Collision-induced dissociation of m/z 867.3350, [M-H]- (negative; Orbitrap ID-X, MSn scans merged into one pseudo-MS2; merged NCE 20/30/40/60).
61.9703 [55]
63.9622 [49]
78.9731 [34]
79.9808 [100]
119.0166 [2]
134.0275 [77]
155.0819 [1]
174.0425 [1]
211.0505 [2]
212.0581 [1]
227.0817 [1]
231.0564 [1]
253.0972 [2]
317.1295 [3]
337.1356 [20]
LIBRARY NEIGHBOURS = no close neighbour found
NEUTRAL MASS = 868.3453
FORMULA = C40H52F4N6O9S
SMILES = CCC1C2CN(C(=O)C(C(C)(C)C)NC(=O)OC3CC3CCCCC(F)(F)c3nc4ccc(OC)cc4nc3O2)C1C(=O)NC1(C(=O)NS(=O)(=O)C2(C)CC2)CC1C(F)F
NAME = Voxilaprevir
